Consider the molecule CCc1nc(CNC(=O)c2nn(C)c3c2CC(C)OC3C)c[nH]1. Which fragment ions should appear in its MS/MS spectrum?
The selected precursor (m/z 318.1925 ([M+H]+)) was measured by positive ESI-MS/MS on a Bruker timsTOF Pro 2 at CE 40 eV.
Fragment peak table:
pico 82.0652 intens. 4 / pico 109.0764 intens. 100 / pico 149.0715 intens. 12 / pico 193.0981 intens. 57
